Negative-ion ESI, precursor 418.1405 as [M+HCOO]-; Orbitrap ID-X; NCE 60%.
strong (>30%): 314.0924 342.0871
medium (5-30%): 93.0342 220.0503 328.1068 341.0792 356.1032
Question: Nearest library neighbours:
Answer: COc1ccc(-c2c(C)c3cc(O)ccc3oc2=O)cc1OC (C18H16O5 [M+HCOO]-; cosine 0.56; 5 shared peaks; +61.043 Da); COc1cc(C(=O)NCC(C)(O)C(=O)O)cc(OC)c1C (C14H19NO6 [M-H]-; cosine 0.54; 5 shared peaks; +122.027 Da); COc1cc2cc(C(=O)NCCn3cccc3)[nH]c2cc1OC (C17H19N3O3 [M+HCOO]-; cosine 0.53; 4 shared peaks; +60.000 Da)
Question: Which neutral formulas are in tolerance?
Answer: C12H17F2N9O3 (+0.1 ppm), C22H19N3O3 (-0.9 ppm), C15H24F4NO3P (-1.9 ppm), C12H25FN3O7P (+2.4 ppm); 46 CHNOPSFCl formulas within 5 ppm
Question: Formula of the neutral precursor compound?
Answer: C22H19N3O3
Question: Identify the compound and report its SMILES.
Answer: COc1cc2ncnc(Nc3ccc(Oc4ccccc4)cc3)c2cc1OC
